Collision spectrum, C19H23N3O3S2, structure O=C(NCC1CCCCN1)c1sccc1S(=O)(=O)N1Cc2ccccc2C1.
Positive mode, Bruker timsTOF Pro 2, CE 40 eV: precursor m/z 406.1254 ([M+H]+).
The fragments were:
INTENSE (over 30%)	98.097 [C6H12N+], 174.953 [C5H3O3S2+], 287.053, 389.101 [C19H21N2O3S2+]
MODERATE (5 to 30%)	81.071 [C6H9+], 208.081 [C11H14NOS+], 292.010 [C13H10NO3S2+], 406.127 [C19H24N3O3S2+]
CCS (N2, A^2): 193.3
